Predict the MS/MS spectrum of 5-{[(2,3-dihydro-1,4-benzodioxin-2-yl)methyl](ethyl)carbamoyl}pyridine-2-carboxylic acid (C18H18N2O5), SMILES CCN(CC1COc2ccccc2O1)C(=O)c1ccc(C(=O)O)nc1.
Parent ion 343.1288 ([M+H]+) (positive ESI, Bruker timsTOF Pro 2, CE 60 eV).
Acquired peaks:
<pre>
78.0344	16 [C5H4N+]
91.0548	17 [C7H7+]
115.0548	23 [C9H7+]
121.0290	19 [C7H5O2+]
128.0622	19
129.0701	13
130.0657	24 [C9H8N+]
140.0500	21 [C10H6N+]
142.0663	15 [C10H8N+]
147.0444	100 [C9H7O2+]
154.0658	17 [C11H8N+]
157.0547	26 [C10H7NO+]
158.0604	27 [C10H8NO+]
167.0734	21 [C12H9N+]
170.0599	15 [C11H8NO+]
186.0554	37 [C11H8NO2+]
</pre>
Collision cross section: 172.6
